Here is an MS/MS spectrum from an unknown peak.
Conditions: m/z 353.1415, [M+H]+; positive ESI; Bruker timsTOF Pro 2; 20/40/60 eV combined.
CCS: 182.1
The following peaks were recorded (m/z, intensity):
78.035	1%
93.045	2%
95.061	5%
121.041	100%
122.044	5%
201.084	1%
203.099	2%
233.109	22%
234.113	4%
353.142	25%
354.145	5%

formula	C19H17FN4O2
smiles	O=C(Nc1ccncc1)C1CCOC1c1ccnn1-c1ccc(F)cc1
